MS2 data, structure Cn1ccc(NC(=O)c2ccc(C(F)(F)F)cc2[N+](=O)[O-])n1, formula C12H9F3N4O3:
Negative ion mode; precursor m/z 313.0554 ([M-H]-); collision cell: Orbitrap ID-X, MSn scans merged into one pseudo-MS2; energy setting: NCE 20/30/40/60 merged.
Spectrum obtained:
{45.9933, 42}
{48.0004, 10}
{75.9954, 6}
{103.9903, 6}
{123.9964, 8}
{126.0125, 3}
{132.0192, 21}
{140.0080, 2}
{160.0139, 40}
{176.0074, 3}
{190.0121, 100}
{208.0227, 35}
{313.0538, 6}
